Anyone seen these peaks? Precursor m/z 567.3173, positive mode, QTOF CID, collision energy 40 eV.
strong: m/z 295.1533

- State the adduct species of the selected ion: [2M+Na]+
- Chemical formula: C15H20N4O
- What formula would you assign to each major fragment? 295.1533 C15H20N4NaO+
